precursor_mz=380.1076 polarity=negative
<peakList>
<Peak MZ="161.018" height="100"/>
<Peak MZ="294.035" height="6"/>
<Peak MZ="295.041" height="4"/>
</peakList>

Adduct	[M-H]-
Formula	C20H19N3O3S
Fragments	294.035 C15H8N3O2S-, 161.018 C8H5N2S-
Smiles	O=C(Nc1ccc(OCC2CCCO2)cc1)c1cnc(-c2ccncc2)s1
Instrument	Bruker timsTOF Pro 2
Collision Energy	40 eV
Ccs	203.8
